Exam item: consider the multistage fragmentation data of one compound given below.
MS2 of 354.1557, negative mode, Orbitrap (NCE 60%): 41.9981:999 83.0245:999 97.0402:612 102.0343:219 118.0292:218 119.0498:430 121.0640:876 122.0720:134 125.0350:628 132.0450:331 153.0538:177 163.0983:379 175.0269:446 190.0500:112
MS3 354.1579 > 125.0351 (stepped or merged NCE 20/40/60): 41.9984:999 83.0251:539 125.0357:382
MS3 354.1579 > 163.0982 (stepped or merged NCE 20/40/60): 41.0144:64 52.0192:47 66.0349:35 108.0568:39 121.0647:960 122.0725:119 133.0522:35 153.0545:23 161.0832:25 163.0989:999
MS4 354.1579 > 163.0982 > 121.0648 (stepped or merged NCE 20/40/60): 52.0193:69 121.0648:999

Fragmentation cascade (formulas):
C18H20N5O3- -(C13H15N3O)-> C5H5N2O2-
C18H20N5O3- -(C10H9NO3)-> C8H11N4- -(C2H4N)-> C6H7N3-
Adduct	[M-H]-
Formula	C18H21N5O3
Smiles	COc1ccccc1C(=O)NCC(=O)N1CCn2c(nnc2C2CC2)C1
